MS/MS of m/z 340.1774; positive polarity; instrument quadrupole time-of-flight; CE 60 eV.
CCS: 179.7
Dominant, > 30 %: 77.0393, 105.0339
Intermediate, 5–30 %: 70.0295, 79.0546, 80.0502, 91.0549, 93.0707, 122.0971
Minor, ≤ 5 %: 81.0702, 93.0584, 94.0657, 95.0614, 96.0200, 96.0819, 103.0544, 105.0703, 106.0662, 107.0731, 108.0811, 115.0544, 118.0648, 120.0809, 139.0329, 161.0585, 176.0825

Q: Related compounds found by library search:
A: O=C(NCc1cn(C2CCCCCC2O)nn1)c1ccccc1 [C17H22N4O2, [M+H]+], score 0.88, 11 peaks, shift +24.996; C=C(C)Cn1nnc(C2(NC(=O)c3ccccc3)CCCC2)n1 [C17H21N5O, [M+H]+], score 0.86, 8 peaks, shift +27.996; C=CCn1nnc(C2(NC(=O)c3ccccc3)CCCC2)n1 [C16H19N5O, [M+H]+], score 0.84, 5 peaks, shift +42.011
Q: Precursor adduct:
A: [M+H]+
Q: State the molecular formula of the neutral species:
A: C18H21N5O2
Q: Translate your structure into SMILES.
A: O=C(c1ccccc1)N1CCC2(CCN(C(=O)c3c[nH]nn3)CC2)C1
